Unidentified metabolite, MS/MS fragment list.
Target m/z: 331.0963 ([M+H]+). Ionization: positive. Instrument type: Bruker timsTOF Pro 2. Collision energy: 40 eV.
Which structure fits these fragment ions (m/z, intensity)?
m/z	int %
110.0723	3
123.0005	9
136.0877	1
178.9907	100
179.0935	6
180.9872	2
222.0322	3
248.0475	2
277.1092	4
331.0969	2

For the [M+H]+ case the neutral comes to 331.0963 - 1.0073 = 330.0890 Da.
Accurate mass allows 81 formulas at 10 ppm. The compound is C16H15ClN4O2 (+2.0 ppm, 11 rings plus double bonds).
Fragment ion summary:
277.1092 C16H13N4O+, loss of ClH3O
222.0322 C11H9ClNO2+, loss of C5H7N3
179.0935 C8H11N4O+, loss of C8H5ClO
178.9907 C9H4ClO2+, loss of C7H12N4
123.0005 C7H4Cl+, loss of C9H12N4O2
110.0723 C5H8N3+, loss of C11H8ClNO2
Everything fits O=C(c1oc2ccccc2c1Cl)N1CCN(c2ncc[nH]2)CC1, a C16H15ClN4O2 molecule.
